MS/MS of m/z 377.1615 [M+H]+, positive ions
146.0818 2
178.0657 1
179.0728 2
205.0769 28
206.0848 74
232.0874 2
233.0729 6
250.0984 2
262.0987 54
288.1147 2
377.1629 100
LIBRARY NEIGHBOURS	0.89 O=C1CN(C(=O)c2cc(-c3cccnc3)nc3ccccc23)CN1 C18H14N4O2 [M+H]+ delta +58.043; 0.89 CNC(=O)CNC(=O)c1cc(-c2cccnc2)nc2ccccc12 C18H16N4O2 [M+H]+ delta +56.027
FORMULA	C21H20N4O3
PRECURSOR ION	C21H21N4O3+
FRAGMENTS	262.0987 C16H12N3O+; 233.0729 C15H9N2O+; 206.0848 C14H10N2+; 205.0769 C14H9N2+
SMILES	COCC(=O)NC1CN(C(=O)c2cc(-c3ccncc3)nc3ccccc23)C1
INSTRUMENT	Bruker timsTOF Pro 2
COLLISION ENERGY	stepped 20/40/60 eV
CCS	197.2
